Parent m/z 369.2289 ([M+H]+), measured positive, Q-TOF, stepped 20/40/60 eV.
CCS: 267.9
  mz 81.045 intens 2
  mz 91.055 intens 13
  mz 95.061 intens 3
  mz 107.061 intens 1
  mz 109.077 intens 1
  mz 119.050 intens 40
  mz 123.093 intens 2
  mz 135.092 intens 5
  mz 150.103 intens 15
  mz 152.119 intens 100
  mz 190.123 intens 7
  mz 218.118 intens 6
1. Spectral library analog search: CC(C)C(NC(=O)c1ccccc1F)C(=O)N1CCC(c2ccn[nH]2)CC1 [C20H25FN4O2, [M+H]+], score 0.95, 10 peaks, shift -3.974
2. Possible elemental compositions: C21H28N4O2 (+1.1 ppm), C18H29FN4O3 (-2.0 ppm), C17H34ClFN2O3 (-7.0 ppm); 41 CHNOPSFCl formulas within 10 ppm
3. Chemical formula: C21H28N4O2
4. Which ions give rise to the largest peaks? 190.123 C12H16NO+, 152.119 C8H14N3+, 150.103 C8H12N3+, 119.050 C8H7O+, 91.055 C7H7+
5. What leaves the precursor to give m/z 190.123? C9H13N3O
6. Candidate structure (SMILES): C(=O)(C(NC(=O)c1ccccc1C)C(C)C)N1CCC(c2ccn[nH]2)CC1
